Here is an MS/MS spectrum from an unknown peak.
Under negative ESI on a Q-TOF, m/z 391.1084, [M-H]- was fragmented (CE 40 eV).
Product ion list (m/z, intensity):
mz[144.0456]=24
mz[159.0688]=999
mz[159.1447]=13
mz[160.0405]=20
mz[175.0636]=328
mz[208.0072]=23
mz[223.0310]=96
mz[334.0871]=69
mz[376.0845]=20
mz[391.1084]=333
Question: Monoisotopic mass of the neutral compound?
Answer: 392.1154
Question: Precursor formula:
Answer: C17H19N4O5S-
Question: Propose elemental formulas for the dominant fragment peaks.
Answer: 334.0871 C15H16N3O4S-
Question: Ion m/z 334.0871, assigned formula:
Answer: C15H16N3O4S-
Question: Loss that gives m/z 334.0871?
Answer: C2H3NO
Question: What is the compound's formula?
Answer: C17H20N4O5S
Question: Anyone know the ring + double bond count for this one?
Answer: 10
Question: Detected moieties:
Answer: lactam; sulfonamide; benzene ring; morpholine
Question: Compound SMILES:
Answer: Cc1nnc(C2CN(S(=O)(=O)c3ccc4c(c3)C(C)(C)C(=O)N4)CCO2)o1
